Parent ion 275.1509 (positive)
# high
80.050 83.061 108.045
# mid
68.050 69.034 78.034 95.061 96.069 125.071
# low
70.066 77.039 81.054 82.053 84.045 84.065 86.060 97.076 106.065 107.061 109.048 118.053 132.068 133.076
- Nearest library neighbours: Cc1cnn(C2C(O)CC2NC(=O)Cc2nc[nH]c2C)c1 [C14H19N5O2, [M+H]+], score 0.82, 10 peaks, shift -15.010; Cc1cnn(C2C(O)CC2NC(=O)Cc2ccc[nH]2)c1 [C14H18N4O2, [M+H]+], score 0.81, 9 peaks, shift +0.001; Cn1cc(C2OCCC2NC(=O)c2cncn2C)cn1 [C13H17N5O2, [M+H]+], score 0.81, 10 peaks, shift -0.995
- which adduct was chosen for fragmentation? [M+H]+
- Composition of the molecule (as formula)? C14H18N4O2
- Functional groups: amide; alcohol; pyrazole
- Annotated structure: Cc1cnn(C2C(O)CC2NC(=O)c2[nH]ccc2C)c1
- Which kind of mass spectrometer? Bruker timsTOF Pro 2
- Collision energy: 60 eV
- Collision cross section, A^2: 163.3
